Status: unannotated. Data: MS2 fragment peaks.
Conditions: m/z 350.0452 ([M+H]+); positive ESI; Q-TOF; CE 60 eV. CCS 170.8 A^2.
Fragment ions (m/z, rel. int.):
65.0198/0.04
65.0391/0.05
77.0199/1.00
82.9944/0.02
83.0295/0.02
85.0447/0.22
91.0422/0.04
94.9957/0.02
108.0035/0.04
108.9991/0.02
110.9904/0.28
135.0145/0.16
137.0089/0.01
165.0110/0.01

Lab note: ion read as [M+H]+, so M = 350.0452 - 1.0073 = 349.0379 Da.
Within 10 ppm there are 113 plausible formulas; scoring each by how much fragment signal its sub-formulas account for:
C9H6F3N7O5 -0.9 ppm, 100%
C10H10F3N7S2 -3.4 ppm, 100%
C12H13F2N3O3S2 +3.7 ppm, 100%
Although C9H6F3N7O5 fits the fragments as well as C12H13F2N3O3S2 does, the formula is C12H13F2N3O3S2 (+3.7 ppm, RDBE 7).
Major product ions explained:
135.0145 C4H6FNOS+, loss of C8H8FN2O2S
85.0447 C5H6F+, loss of C7H8FN3O3S2
77.0199 C3H3F2+, loss of C9H11N3O3S2
65.0391 C5H5+, loss of C7H9F2N3O3S2
65.0198 C2H3F2+, loss of C10H11N3O3S2
The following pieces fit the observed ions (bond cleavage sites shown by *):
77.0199 *C1(*)CC1(F)F
65.0198 *CC(*)(F)F
Record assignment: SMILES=CC1(CS(=O)(=O)NCc2noc(-c3cccs3)n2)CC1(F)F; formula=C12H13F2N3O3S2
